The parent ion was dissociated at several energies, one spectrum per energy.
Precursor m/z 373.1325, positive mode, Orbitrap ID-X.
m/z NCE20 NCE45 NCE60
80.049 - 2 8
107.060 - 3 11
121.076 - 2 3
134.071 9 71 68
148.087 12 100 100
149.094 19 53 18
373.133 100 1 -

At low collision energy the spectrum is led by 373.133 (C18H21N4O3S+); at high energy, 148.087 (C8H10N3+) takes over.
Give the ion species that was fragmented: [M+H]+
Assign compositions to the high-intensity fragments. 149.094 C8H11N3+; 148.087 C8H10N3+; 134.071 C7H8N3+; 107.060 C6H7N2+
What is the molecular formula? C18H20N4O3S
Canonical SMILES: Cc1ncc(NS(=O)(=O)c2ccc3c(c2)CCCC(=O)N3)c(C2CC2)n1
